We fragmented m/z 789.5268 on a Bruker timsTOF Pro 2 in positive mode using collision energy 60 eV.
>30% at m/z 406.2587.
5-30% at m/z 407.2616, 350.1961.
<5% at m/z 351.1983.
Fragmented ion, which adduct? [2M+Na]+
Deduce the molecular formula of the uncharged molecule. C22H33N5O
Peak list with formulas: 406.2587 C22H33N5NaO+, 350.1961 C18H25N5NaO+
What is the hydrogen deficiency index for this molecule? 9
Which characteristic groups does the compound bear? amide, tertiary amine, benzene ring, piperidine
SMILES: c1ccccc1CN(C(=O)CN1CCCC(c2nncn2CC)C1)C(C)(C)C
